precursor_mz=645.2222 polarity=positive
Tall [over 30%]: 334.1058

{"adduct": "[2M+Na]+", "formula": "C18H17NO4", "instrument": "Bruker timsTOF Pro 2", "collision_energy": "20 eV", "ccs": "247.3"}
